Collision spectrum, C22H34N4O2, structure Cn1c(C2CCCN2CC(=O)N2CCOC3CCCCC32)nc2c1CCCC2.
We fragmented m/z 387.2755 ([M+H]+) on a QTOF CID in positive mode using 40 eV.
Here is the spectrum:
mz[251.1761]=1.00 <C14H23N2O2+>
mz[137.1080]=0.57 <C8H13N2+>
mz[218.1657]=0.45 <C13H20N3+>
mz[82.0656]=0.45 <C5H8N+>
mz[189.1393]=0.38 <C12H17N2+>
mz[177.1393]=0.25 <C11H17N2+>
mz[84.0812]=0.13 <C5H10N+>
mz[387.2755]=0.07 <C22H35N4O2+>
